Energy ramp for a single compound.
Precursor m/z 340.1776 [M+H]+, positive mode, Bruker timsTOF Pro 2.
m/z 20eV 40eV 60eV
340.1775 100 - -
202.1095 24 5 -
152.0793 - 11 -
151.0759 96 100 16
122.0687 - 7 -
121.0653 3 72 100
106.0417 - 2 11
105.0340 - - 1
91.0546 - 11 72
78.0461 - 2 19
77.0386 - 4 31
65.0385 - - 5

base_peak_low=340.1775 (C18H22N5O2+); base_peak_high=121.0653 (C8H9O+)
MolecularFormula: C18H21N5O2. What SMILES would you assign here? C(Nc1cncc(-n2nc(C)cc2C)n1)c1ccc(OC)cc1OC.
